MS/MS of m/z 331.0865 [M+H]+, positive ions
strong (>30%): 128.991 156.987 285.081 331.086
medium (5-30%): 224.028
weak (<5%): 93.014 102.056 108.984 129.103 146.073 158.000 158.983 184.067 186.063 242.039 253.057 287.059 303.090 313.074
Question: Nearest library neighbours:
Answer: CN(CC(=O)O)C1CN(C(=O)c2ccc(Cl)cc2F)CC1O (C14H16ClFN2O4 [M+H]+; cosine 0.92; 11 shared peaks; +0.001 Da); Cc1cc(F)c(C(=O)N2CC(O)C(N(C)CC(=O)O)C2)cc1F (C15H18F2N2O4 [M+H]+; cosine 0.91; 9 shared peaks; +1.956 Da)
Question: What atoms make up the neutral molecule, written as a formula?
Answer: C14H16ClFN2O4
Question: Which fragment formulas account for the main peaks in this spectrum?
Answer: 285.081 C13H15ClFN2O2+; 242.039 C11H10ClFNO2+; 224.028 C11H8ClFNO+; 156.987 C7H3ClFO+; 128.991 C6H3ClF+; 108.984 C6H2Cl+
Question: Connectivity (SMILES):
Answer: CN(CC(=O)O)C1CN(C(=O)c2cccc(F)c2Cl)CC1O
Question: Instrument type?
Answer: Bruker timsTOF Pro 2
Question: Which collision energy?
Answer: stepped 20/40/60 eV
Question: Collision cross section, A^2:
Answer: 170.8
